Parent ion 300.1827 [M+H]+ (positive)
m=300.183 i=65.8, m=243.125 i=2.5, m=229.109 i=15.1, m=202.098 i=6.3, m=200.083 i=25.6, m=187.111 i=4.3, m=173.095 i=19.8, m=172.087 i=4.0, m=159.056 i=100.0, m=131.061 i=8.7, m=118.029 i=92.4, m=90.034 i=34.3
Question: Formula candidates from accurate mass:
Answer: C16H21N5O (+2.7 ppm), C15H26ClN3O (-3.4 ppm), C11H21F4N5 (+7.1 ppm), C12H27ClFN3O2 (-7.2 ppm), C13H25N5OS (-8.5 ppm); 15 CHNOPSFCl formulas within 10 ppm
Question: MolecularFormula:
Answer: C16H21N5O
Question: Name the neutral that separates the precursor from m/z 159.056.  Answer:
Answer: C7H15N3
Question: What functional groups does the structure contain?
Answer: amide, secondary amine, benzene ring, piperazine
Question: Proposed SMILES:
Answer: Cc1nc(C)n(-c2ccc(C(=O)N3CCNC(C)C3)cc2)n1
Question: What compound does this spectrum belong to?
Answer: 1-[4-(3,5-dimethyl-1H-1,2,4-triazol-1-yl)benzoyl]-3-methylpiperazine
Question: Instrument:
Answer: Bruker timsTOF Pro 2
Question: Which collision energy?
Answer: 40 eV
Question: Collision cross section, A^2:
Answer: 180.4
